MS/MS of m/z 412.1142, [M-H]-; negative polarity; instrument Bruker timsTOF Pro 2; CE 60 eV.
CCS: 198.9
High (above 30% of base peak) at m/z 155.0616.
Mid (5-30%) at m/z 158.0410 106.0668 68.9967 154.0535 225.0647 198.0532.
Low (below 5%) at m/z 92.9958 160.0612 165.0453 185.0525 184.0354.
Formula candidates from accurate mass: C19H14F3N7O (+0.7 ppm), C18H24NO8P (-6.0 ppm), C13H21F2N5O6S (+8.3 ppm); 184 CHNOPSFCl formulas within 10 ppm
Molecular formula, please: C19H14F3N7O
Main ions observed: 225.0647 C11H8F3N2-; 155.0616 C10H7N2-; 68.9967 CF3-
Structural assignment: Cc1ccccc1-n1ncc(C(=O)Nc2ccc(-n3nccn3)nc2)c1C(F)(F)F
